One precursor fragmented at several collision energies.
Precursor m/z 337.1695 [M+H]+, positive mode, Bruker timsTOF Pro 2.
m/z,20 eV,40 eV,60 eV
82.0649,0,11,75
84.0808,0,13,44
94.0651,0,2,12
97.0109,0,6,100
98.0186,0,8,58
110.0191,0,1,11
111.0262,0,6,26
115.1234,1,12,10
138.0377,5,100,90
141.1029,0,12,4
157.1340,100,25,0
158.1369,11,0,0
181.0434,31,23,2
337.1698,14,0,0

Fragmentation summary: 181.0434 C8H9N2OS+; 157.1340 C8H17N2O+; 141.1029 C7H13N2O+; 138.0377 C7H8NS+; 115.1234 C6H15N2+; 110.0191 C6H6S+; 94.0651 C6H8N+; 84.0808 C5H10N+
Chemical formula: C16H24N4O2S
Structure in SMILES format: CC(=O)N1CCC(CN(C)C(=O)NCc2nc(C3CC3)cs2)C1
